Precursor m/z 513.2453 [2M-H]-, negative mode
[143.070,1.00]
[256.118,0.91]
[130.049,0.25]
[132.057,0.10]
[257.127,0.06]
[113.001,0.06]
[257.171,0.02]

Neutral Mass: 257.1263
Formula: C12H19NO5
Fragments: 256.118 C12H18NO5-, 143.070 C7H11O3-, 130.049 C5H8NO3-
Smiles: O=C(O)C1COCCN1C(=O)CCC1CCCO1
Instrument: Bruker timsTOF Pro 2
Collision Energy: 40 eV
Ccs: 218.4
